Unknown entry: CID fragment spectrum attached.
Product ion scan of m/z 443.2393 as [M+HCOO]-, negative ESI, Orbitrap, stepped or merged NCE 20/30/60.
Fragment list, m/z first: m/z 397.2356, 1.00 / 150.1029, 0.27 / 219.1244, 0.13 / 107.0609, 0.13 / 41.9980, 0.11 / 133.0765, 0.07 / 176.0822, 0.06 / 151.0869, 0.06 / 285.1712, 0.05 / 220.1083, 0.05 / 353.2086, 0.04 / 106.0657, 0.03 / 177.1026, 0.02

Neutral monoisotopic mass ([M+HCOO]-): 443.2393 - 44.9982 = 398.2411 Da
27 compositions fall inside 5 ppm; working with C21H30N6O2 (-4.8 ppm; RDBE 10).
How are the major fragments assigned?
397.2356 C21H29N6O2-, loss of formic acid from the adduct (CH2O2)
220.1083 C11H14N3O2-, loss of C11H17N3O2
219.1244 C11H15N4O-, loss of C11H16N2O3
176.0822 C9H10N3O-, loss of C13H21N3O3
151.0869 C8H11N2O-, loss of C14H20N4O3
150.1029 C8H12N3-, loss of C14H19N3O4
133.0765 C8H9N2-, loss of C14H22N4O4
107.0609 C6H7N2-, loss of C16H24N4O4
41.9980 CNO-, loss of C21H31N5O3; cyanate
Final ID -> Cc1cc(N2CCN(C(=O)c3n[nH]c4c3CC(C)OC4C)CC2)nc(C(C)C)n1 | C21H30N6O2
A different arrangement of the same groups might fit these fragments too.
